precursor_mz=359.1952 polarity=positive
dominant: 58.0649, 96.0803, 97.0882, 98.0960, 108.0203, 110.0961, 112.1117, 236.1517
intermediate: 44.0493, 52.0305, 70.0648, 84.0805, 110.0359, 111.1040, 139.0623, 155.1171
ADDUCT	[M+H]+
FORMULA	C20H26N2O4
DIAGNOSTIC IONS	84.0805 = tetrahydropyridinium (piperidine type)
RDBE	9
SMILES	COc1ccccc1OCc1ccc(C(=O)NCC2CCCN(C)C2)o1
INSTRUMENT	Orbitrap ID-X
COLLISION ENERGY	NCE 60
